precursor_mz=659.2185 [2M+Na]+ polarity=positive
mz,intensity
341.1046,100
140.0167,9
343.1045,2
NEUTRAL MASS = 318.1150
FORMULA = C15H18N4O2S
SMILES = O=C(CCc1cscn1)N1CCCC1c1noc(C2CC2)n1
INSTRUMENT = Bruker timsTOF Pro 2
COLLISION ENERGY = stepped 20/40/60 eV
CCS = 239.6
